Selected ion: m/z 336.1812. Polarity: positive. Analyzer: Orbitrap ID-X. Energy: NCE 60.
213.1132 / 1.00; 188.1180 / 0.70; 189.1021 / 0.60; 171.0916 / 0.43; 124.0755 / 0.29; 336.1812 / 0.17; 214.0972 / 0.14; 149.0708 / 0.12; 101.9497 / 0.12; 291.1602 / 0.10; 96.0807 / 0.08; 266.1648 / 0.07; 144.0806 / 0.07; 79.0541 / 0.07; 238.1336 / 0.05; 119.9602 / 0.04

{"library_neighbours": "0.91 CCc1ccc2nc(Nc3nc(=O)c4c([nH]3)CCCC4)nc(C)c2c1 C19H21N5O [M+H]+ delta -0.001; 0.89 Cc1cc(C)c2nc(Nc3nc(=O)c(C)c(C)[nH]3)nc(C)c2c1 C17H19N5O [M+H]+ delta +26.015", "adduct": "[M+H]+", "formula": "C19H21N5O", "precursor_ion": "C19H22N5O+", "fragments": "188.1180 C11H14N3+, 171.0916 C11H11N2+, 149.0708 C8H9N2O+", "groups": "benzene ring, pyrimidine", "smiles": "Cc1cc(C)c2nc(Nc3nc(=O)c4c([nH]3)CCCC4)nc(C)c2c1", "name": "2-[(4,6,8-trimethylquinazolin-2-yl)amino]-3,4,5,6,7,8-hexahydroquinazolin-4-one"}
